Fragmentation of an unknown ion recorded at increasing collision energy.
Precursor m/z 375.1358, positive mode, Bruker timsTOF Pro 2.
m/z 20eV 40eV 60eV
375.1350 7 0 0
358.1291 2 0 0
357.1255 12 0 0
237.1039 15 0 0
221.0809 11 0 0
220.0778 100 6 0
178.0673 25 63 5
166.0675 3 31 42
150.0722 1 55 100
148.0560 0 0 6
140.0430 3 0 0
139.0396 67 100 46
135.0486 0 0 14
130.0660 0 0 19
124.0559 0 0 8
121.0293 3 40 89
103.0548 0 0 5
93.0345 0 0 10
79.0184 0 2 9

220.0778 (C12H11FNO2+) rules the low-energy spectrum, and 150.0722 (C9H9FN+) rules the high-energy one.
1. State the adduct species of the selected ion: [M+H]+
2. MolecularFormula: C19H19FN2O5
3. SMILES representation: Cc1oc(CNC(=O)CCN2C(=O)CCc3cc(F)ccc32)cc1C(=O)O
